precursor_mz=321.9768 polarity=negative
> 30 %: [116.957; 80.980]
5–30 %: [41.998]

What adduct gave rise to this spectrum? [M-H]-
Which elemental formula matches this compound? C14H10ClNO2S2
Major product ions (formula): 116.957 C4H2ClS-, 80.980 C4HS-, 41.998 CNO-
Which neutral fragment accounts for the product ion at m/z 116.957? C10H7NO2S
Assigned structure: O=C(NCc1ccc(-c2ccsc2)o1)c1ccc(Cl)s1
Instrument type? Orbitrap ID-X
Which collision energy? NCE 60%
